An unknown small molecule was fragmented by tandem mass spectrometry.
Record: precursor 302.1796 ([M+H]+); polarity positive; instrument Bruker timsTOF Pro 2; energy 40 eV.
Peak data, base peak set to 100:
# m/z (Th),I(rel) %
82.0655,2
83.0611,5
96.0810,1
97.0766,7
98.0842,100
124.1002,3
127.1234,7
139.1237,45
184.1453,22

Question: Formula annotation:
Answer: C13H21F2N5O
Question: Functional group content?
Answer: amide, tertiary amine, piperazine, imidazole
Question: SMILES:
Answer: CCC(C(N)=O)N1CCN(Cc2nccn2C(F)F)CC1
